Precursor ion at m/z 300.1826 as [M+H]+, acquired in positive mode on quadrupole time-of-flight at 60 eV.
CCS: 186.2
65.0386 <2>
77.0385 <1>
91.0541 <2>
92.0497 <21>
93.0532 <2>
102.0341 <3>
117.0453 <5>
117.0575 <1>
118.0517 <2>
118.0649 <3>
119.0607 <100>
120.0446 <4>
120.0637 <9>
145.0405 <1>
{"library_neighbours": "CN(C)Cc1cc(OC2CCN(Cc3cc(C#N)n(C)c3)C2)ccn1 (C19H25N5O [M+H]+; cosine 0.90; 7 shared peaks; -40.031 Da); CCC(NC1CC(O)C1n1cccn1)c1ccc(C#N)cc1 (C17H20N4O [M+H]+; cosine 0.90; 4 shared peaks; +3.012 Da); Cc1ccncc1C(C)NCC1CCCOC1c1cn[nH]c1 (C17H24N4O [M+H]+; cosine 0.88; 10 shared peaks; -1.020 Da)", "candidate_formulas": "C16H21N5O (+2.4 ppm), C12H26FNO6 (+3.0 ppm), C15H25NO5 (+6.9 ppm); 16 CHNOPSFCl formulas within 10 ppm", "formula": "C16H21N5O", "fragments": "120.0446 C7H6NO+, 92.0497 C6H6N+", "smiles": "NCc1nc(-c2ccc(NC(=O)CCC3CCC3)cc2)n[nH]1"}
